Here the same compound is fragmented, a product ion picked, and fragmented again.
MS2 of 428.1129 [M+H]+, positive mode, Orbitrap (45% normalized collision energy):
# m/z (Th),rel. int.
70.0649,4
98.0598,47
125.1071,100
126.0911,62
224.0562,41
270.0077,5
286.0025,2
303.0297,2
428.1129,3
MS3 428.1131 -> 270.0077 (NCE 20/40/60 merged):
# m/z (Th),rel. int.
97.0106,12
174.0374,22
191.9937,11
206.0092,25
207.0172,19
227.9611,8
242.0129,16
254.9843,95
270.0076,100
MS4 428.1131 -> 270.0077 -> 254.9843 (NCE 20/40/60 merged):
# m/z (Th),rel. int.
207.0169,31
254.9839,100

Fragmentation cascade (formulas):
C18H26N3O3S3+ -(C7H14N2O2)-> C11H12NOS3+ -(CH3)-> C10H9NOS3+
formula: C18H25N3O3S3
smiles: CC(C)(C)c1csc(-c2csc(S(=O)(=O)NCCCN3CCCC3=O)c2)n1
name: 4-(4-tert-butyl-1,3-thiazol-2-yl)-N-[3-(2-oxopyrrolidin-1-yl)propyl]thiophene-2-sulfonamide
